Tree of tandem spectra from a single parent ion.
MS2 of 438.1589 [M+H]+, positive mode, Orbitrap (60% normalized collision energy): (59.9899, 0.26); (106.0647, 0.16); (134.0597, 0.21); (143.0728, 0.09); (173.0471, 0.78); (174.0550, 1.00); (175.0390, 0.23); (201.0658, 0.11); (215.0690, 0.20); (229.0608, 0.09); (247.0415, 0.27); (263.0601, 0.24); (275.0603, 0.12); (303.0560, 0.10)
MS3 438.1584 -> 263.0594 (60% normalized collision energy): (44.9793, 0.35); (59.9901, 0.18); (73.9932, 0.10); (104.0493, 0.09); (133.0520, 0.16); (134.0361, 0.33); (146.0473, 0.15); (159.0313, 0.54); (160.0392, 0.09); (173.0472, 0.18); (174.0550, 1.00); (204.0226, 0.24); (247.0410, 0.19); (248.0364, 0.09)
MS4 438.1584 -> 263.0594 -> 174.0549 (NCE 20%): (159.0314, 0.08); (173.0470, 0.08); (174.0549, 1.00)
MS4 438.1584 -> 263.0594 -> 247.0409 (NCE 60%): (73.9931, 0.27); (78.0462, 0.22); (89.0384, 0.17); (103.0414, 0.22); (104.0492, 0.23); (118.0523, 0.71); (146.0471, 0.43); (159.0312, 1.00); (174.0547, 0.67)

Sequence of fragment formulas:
C22H24N5O3S+ -(C11H13NO)-> C11H11N4O2S+ -(H2N)-> C11H9N3O2S+
Molecular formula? C22H23N5O3S. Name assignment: 2-{[4-amino-5-(7-methoxy-1-benzofuran-2-yl)-4H-1,2,4-triazol-3-yl]sulfanyl}-N-[2-(propan-2-yl)phenyl]acetamide. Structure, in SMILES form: COc1cccc2cc(-c3nnc(SCC(=O)Nc4ccccc4C(C)C)n3N)oc12.
